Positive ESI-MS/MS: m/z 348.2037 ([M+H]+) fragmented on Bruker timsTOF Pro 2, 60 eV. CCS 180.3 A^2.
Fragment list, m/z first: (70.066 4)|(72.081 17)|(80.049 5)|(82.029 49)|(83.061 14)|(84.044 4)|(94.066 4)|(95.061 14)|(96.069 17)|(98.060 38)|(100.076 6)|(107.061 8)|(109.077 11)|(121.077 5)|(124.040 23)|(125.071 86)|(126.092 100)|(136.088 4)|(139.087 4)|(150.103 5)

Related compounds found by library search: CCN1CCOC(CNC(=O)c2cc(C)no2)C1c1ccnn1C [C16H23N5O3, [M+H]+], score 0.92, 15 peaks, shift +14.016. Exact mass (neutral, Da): 347.1957. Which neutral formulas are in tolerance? C14H26FN5O4 (-1.3 ppm), C17H25N5O3 (+2.0 ppm), C17H33NO2S2 (+3.3 ppm); 24 CHNOPSFCl formulas within 10 ppm. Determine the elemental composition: C17H25N5O3. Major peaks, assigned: 126.092 C7H12NO+, 125.071 C6H9N2O+, 124.040 C6H6NO2+, 98.060 C5H8NO+, 82.029 C4H4NO+. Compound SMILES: c1cc(C2C(CNC(=O)c3c(C)noc3C)OCCN2CC)n(C)n1. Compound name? N-{[(2S,3S)-4-ethyl-3-(1-methyl-1H-pyrazol-5-yl)morpholin-2-yl]methyl}-3,5-dimethyl-1,2-oxazole-4-carboxamide.
